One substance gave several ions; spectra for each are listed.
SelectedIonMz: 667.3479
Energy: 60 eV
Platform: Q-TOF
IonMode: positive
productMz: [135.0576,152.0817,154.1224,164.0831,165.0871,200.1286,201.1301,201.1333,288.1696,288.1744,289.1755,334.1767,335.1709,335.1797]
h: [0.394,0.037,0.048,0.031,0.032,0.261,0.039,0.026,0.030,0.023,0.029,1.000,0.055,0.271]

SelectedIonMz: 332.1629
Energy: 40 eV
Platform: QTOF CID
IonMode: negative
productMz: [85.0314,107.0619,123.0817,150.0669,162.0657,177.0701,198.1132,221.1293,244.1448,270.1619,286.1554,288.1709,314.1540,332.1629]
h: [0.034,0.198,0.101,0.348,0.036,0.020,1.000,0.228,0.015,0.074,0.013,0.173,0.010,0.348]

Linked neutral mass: 333.1703 from 667.3479 as [2M+H]+, 333.1702 from 332.1629 as [M-H]-
Question: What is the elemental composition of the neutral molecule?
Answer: C17H23N3O4
Question: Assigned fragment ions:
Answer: from the [M-H]- precursor, 288.1709 C16H22N3O2-, 198.1132 C10H16NO3-, 150.0669 C7H8N3O-, 123.0817 C8H11O-, 107.0619 C6H7N2-
Question: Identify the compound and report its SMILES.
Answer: O=C(O)C1CCC(C2CCN(C(=O)c3cc(C4CC4)[nH]n3)CC2)O1
